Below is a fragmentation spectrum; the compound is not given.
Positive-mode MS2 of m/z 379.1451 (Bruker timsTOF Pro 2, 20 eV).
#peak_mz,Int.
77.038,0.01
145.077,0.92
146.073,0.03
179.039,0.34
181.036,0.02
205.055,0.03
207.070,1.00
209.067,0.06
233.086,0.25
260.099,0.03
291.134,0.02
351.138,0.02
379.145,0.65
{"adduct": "[M+H]+", "formula": "C18H18N8S", "smiles": "CCn1c(SC(C)c2nnnn2-c2ccccc2)nnc1-c1ccncc1"}
